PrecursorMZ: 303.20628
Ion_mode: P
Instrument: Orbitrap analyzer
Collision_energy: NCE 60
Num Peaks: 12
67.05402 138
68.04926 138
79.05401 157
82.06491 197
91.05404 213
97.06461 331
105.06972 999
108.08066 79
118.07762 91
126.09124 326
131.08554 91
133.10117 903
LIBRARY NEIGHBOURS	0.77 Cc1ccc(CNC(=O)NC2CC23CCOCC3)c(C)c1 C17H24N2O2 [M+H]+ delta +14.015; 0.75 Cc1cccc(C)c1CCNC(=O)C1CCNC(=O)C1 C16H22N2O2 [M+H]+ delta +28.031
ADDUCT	[M+H]+
FORMULA	C18H26N2O2
PRECURSOR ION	C18H27N2O2+
FRAGMENTS	133.10117 C10H13+; 105.06972 C8H9+; 97.06461 C6H9O+
DIAGNOSTIC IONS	91.05404 = benzyl/tropylium
RDBE	7
SMILES	CC(C)c1ccc(CNC(=O)C23CCOCC2CNC3)cc1
